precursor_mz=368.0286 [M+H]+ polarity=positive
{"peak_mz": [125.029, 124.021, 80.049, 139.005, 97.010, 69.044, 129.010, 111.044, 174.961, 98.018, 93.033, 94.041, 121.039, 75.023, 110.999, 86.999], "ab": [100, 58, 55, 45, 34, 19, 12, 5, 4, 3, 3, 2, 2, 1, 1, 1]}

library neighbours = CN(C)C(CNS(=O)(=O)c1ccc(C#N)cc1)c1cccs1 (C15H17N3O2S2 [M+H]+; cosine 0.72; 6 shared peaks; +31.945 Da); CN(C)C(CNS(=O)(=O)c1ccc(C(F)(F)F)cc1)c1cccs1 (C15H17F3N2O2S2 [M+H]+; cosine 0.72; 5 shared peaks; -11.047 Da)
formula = C15H14ClN3O2S2
precursor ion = C15H15ClN3O2S2+
smiles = O=S(=O)(NCC(c1ccsc1)n1cccn1)c1ccccc1Cl
instrument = Orbitrap ID-X
collision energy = NCE 60%
